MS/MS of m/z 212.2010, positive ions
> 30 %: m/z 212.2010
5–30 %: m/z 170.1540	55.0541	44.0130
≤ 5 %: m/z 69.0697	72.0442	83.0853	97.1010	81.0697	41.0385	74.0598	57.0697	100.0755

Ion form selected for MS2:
[M+H]+
What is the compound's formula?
C13H25NO
What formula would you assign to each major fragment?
170.1540 C10H20NO+; 97.1010 C7H13+; 83.0853 C6H11+; 72.0442 C3H6NO+; 69.0697 C5H9+; 55.0541 C4H7+; 44.0130 CH2NO+
Annotated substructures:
amide
Top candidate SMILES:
CCNC(=O)C1CC(C)CCC1C(C)C
Q: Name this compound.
Ethyl menthane carboxamide
Which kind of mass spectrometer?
Orbitrap ID-X, MSn scans merged into one pseudo-MS2
Collision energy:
merged NCE 15/20/40/45/60
